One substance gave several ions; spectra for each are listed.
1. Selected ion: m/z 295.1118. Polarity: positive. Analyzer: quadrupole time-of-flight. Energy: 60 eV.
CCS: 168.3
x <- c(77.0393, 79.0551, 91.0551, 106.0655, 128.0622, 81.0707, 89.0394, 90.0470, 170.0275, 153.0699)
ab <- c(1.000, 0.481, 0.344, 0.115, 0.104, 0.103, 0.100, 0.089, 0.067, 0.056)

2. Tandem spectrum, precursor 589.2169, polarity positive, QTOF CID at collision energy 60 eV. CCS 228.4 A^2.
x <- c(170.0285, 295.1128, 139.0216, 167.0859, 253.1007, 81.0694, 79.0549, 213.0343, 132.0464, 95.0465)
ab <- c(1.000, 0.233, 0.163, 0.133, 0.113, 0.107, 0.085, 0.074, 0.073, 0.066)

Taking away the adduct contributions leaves 294.1045 from 295.1118 as [M+H]+, 294.1048 from 589.2169 as [2M+H]+.
Q: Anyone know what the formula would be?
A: C14H18N2O3S
Q: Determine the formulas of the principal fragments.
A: from the [M+H]+ precursor, 106.0655 C7H8N+; 91.0551 C7H7+; 81.0707 C6H9+; 79.0551 C6H7+; 77.0393 C6H5+
Q: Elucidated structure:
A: NS(=O)(=O)c1cccc(CNC(=O)CC2C=CCC2)c1
Q: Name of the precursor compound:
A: 2-(cyclopent-2-en-1-yl)-N-[(3-sulfamoylphenyl)methyl]acetamide
